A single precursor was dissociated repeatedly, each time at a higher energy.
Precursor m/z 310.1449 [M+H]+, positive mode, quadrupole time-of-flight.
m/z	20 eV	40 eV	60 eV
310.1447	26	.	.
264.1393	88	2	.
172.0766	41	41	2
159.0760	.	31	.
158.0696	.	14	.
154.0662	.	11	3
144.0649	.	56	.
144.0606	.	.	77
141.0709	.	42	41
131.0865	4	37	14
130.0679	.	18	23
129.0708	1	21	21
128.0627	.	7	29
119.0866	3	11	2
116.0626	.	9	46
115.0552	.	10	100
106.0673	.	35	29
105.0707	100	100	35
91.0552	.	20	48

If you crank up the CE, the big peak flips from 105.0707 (C8H9+) to 115.0552 (C9H7+).
Question: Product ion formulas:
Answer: 264.1393 C18H18NO+; 172.0766 C11H10NO+; 154.0662 C11H8N+; 141.0709 C11H9+; 131.0865 C10H11+; 130.0679 C9H8N+; 129.0708 C10H9+; 128.0627 C10H8+
Question: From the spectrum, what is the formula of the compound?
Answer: C19H19NO3
Question: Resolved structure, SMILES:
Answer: Cc1ccccc1C1CC1C(=O)Nc1cccc(CC(=O)O)c1
